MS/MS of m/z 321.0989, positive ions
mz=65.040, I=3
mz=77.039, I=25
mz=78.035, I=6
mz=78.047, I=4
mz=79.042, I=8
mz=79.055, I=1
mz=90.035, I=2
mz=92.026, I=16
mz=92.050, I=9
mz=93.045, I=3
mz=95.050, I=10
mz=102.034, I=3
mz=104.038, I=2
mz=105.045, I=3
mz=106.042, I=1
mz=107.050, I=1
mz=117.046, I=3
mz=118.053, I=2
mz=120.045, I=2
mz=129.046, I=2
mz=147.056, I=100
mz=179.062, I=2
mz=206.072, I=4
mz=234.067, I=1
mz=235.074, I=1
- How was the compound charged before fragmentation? [M+H]+
- Give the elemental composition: C17H12N4O3
- Annotate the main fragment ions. 147.056 C8H7N2O+, 92.026 C4H2N3+, 77.039 C6H5+
- Which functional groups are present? methoxy, benzene ring, pyridine
- Tentative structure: c1(-c2ccc(OC)cc2)noc(-c2cc(-c3cccnc3)on2)n1
- Which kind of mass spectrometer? Bruker timsTOF Pro 2
- CE: 60 eV
- CCS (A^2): 191.0
